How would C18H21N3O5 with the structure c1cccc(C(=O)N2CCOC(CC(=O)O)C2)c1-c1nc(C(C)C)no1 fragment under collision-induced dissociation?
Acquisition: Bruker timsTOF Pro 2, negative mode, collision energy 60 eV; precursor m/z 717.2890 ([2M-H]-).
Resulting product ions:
high [>30%] | 187.087; 231.078; 253.118
mid [5-30%] | 144.066; 146.025; 266.131; 269.130; 296.141; 358.141
Ion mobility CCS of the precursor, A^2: 259.0
